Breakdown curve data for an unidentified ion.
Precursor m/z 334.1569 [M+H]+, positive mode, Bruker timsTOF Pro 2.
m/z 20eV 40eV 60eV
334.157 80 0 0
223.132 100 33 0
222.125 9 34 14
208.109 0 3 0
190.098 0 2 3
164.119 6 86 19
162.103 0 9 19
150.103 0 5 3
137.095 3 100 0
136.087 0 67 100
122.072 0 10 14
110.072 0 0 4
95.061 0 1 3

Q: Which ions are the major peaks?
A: 136.087 C7H10N3+
Q: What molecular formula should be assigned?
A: C17H20FN3O3
Q: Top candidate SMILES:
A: COC(=O)C1CCc2nnc(C(C)Oc3ccc(F)cc3)n2CC1
